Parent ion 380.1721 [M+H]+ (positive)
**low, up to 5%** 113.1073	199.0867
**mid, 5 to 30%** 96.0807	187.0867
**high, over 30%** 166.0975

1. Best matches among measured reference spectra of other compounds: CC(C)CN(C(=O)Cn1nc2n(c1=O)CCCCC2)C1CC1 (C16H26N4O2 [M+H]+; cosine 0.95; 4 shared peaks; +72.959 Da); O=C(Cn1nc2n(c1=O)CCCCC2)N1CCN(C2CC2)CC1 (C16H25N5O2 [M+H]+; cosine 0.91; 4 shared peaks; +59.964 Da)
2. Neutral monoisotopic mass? 379.1644
3. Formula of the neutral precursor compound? C20H21N5O3
4. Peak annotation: 187.0867 C11H11N2O+; 166.0975 C8H12N3O+
5. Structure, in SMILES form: O=C(Cn1nc2n(c1=O)CCCCC2)Nc1cnccc1Oc1ccccc1
6. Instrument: Orbitrap ID-X
7. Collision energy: NCE 45%
